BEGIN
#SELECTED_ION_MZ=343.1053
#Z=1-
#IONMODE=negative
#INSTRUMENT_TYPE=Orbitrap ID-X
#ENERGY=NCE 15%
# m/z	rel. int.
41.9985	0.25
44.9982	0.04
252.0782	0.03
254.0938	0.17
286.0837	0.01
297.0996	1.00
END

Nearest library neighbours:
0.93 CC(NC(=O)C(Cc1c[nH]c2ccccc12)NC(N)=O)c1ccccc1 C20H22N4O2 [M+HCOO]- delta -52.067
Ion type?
[M+HCOO]-
Formulas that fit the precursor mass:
C7H16ClFN8O2 (+0.7 ppm), C14H22Cl2F2 (+1.5 ppm), C15H14N4O3 (+1.7 ppm); 18 CHNOPSFCl formulas within 5 ppm
Empirical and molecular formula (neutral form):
C15H14N4O3
Ion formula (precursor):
C16H15N4O5-
Fragmentation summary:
297.0996 C15H13N4O3-, 254.0938 C14H12N3O2-, 252.0782 C14H10N3O2-, 41.9985 CNO-
Structure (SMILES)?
NC(=O)c1cccc(C(=O)NC(C(N)=O)c2ccccc2)n1
Any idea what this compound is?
N2-[carbamoyl(phenyl)methyl]pyridine-2,6-dicarboxamide
